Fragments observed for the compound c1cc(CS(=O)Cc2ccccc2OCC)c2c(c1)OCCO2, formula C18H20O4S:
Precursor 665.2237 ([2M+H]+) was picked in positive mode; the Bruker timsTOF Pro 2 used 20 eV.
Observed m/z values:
135.0812 / 14, 149.0603 / 3, 283.1323 / 5, 333.1162 / 100
Ion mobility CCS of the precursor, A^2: 247.3
